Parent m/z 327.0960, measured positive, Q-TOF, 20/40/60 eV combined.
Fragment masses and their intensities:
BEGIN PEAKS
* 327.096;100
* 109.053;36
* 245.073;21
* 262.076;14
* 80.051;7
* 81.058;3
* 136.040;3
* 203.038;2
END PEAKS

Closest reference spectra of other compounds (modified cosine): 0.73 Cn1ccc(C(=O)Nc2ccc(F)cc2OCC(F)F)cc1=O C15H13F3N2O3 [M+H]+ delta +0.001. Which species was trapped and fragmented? [M+H]+. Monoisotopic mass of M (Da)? 326.0878. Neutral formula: C15H13F3N2O3. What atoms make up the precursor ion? C15H14F3N2O3+. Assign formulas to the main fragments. 262.076 C13H11FN2O3+; 81.058 C5H7N+. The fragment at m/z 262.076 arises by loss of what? C2H3F2. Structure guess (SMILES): Cn1cc(C(=O)Nc2ccc(F)cc2OCC(F)F)ccc1=O.
